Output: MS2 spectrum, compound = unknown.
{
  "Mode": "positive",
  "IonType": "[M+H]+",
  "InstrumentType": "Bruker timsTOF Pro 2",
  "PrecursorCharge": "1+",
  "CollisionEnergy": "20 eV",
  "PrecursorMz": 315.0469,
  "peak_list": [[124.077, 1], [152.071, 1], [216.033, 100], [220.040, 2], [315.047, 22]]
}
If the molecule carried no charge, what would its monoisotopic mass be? 314.0395
Can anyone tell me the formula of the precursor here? C12H15N2O4S2+
Write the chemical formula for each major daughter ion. 216.033 C8H10NO4S+
Fragment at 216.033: C8H10NO4S+
Single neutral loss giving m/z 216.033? C4H5NS
Formula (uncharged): C12H14N2O4S2
Unsaturation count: 7
Key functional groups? amide, sulfonamide, furan, thiophene
Please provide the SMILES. Cc1oc(S(=O)(=O)N(C)C)cc1C(=O)Nc1ccsc1
What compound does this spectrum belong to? 5-(dimethylsulfamoyl)-2-methyl-N-(thiophen-3-yl)furan-3-carboxamide
